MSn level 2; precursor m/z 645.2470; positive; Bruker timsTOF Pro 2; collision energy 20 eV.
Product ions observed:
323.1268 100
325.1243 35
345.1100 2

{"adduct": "[2M+H]+", "neutral_mass": "322.1197", "formula": "C15H19ClN4O2", "fragments": "323.1268 C15H20ClN4O2+", "rdbe": "8"}
